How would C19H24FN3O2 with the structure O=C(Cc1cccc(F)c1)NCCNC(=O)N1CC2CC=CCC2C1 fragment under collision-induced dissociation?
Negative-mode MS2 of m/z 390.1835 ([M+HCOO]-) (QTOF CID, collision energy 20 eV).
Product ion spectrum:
strong (>30%): 221.0735 344.1789
medium (5-30%): 234.1260
Ion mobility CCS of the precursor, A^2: 194.9
